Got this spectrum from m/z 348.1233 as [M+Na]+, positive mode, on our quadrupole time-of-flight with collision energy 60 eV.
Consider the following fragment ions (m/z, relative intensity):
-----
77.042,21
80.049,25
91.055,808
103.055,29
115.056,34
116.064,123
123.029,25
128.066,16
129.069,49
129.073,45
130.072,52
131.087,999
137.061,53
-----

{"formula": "C16H23NO4S", "smiles": "COC(=O)C(C)(C)CS(=O)(=O)NC1CCCc2ccccc21"}
